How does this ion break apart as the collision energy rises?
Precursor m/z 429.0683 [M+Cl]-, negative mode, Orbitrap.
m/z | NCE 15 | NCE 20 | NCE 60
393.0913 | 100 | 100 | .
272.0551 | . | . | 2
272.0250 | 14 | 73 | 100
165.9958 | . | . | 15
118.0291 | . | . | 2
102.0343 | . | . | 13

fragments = 393.0913 C21H17N2O4S-, 102.0343 C7H4N-
formula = C21H18N2O4S
smiles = COc1ccc(CN(C2=NS(=O)(=O)c3ccccc32)c2ccc(O)cc2)cc1
